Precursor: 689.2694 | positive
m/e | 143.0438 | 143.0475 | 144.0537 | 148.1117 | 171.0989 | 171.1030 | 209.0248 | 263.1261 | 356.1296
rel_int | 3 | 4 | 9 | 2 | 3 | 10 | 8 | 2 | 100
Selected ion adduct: [2M+Na]+
So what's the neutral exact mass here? 333.1399
Formula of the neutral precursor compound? C18H23NO3S
Formula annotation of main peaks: 356.1296 C18H23NNaO3S+, 209.0248 C8H10NaO3S+, 143.0475 C8H8NaO+
Predicted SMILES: CCc1cccc(CC)c1NS(=O)(=O)c1cc(C)ccc1OC
Which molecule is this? N-(2,6-diethylphenyl)-2-methoxy-5-methylbenzene-1-sulfonamide
MS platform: Bruker timsTOF Pro 2
Collision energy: 60 eV
Collision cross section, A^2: 252.4
